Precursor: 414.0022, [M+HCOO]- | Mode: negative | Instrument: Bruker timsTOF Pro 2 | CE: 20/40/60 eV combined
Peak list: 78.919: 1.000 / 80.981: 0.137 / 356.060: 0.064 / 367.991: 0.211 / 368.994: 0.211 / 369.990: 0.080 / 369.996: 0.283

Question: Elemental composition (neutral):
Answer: C15H16BrNO3S
Question: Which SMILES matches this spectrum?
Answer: CCOc1ccc(CNC(=O)c2csc(Br)c2)cc1OC
